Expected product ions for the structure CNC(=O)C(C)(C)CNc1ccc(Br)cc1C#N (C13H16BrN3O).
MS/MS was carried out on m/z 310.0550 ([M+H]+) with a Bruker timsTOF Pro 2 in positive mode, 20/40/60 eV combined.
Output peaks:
208.971=999 C8H6BrN2+,
130.053=375 C8H6N2+,
114.092=248 C6H12NO+,
103.042=155 C7H5N+,
310.055=155 C13H17BrN3O+,
181.960=138 C7H5BrN+,
129.045=96 C8H5N2+,
84.081=84 C5H10N+,
102.092=83 C5H12NO+,
172.099=37 C11H12N2+,
157.076=36,
154.949=29 C6H4Br+,
102.034=27 C7H4N+
CCS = 163.8
